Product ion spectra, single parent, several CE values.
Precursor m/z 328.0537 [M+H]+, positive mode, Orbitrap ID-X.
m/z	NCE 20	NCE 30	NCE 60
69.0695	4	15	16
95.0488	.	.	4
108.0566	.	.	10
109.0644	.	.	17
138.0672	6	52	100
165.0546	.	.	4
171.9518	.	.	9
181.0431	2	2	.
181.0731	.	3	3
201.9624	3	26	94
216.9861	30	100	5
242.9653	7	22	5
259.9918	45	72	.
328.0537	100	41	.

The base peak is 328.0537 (C14H19BrNO3+) when the collision energy is low and 138.0672 (C8H10O2+) when it is high.
Fragments: 259.9918 C9H11BrNO3+, 242.9653 C9H8BrO3+, 216.9861 C8H10BrO2+, 201.9624 C7H7BrO2+, 138.0672 C8H10O2+, 109.0644 C7H9O+, 69.0695 C5H9+
Formula: C14H18BrNO3
Smiles: COc1cc(C(=O)NC2CCCC2)cc(OC)c1Br
